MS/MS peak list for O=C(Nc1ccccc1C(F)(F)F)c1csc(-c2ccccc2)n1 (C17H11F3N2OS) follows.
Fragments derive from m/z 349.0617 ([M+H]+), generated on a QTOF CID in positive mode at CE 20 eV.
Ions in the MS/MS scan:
188.017 (100, C10H6NOS+), 349.063 (12, C17H12F3N2OS+), 206.028 (6), 309.050 (6, C17H10FN2OS+), 329.057 (2, C17H11F2N2OS+)
